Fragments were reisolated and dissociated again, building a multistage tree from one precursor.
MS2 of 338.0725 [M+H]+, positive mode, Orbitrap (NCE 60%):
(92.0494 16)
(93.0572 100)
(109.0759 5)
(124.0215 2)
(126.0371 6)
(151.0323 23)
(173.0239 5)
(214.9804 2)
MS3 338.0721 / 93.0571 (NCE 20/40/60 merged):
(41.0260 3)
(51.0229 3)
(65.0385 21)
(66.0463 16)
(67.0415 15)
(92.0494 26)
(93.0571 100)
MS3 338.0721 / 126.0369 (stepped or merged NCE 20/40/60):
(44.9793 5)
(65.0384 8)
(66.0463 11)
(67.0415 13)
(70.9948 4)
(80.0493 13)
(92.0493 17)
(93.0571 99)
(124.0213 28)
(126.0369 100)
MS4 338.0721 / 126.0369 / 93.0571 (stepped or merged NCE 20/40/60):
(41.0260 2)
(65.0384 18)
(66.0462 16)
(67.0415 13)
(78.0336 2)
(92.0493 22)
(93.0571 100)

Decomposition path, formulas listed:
C15H17ClN3O2S+, minus C9H10ClN2O2S gives C6H7N+
Formula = C15H16ClN3O2S
Smiles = COc1cc(NC(=S)NCc2cccnc2)c(OC)cc1Cl
Name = 1-(4-chloro-2,5-dimethoxyphenyl)-3-(pyridin-3-ylmethyl)thiourea
